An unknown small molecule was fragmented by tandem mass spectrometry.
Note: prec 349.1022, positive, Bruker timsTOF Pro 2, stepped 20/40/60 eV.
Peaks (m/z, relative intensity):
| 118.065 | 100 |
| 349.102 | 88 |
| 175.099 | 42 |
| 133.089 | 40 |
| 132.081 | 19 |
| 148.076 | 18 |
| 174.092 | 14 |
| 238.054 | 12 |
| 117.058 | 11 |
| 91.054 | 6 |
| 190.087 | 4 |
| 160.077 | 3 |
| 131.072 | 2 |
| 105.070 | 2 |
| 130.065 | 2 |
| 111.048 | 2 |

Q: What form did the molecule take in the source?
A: [M+H]+
Q: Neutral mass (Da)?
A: 348.0944
Q: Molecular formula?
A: C17H17FN2O3S
Q: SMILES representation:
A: CC(=O)N1c2ccc(S(=O)(=O)Nc3cccc(F)c3)cc2CC1C
